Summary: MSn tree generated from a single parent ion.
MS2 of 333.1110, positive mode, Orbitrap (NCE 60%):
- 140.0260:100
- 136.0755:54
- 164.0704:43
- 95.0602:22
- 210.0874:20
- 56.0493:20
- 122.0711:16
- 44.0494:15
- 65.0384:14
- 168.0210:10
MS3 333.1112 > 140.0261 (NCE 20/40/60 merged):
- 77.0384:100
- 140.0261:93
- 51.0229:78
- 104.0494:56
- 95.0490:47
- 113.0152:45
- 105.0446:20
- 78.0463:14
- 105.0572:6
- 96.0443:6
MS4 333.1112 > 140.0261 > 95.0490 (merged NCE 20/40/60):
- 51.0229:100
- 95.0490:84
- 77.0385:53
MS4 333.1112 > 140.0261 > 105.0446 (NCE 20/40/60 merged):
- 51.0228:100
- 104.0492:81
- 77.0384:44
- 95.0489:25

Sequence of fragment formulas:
C16H18ClN4O2+ -(C9H11N3O2)-> C7H7ClN+
adduct: [M+H]+
formula: C16H17ClN4O2
smiles: O=C(Nc1ccc(C)c(Cl)c1)c1ccc(N2CCOCC2)nn1
